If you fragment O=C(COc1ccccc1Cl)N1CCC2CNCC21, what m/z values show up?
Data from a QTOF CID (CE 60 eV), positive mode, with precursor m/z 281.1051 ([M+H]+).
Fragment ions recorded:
Strong, >30%: 111.0003 [C6H4Cl+] 68.0498 [C4H6N+] 77.0389 [C6H5+] 94.0657 [C6H8N+] 80.0499 [C5H6N+] 82.0654 [C5H8N+] 96.0815 [C6H10N+] 75.0233 [C6H3+].
Collision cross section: 158.5
